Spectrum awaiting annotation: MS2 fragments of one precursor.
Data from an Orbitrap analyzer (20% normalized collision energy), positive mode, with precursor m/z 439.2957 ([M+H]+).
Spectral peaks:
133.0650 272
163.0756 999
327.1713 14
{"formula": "C27H38N2O3", "smiles": "CCCC(N(NC(=O)c1cccc(OC)c1CC)C(=O)c1cc(C)cc(C)c1)C(C)(C)C", "name": "Veledimex"}
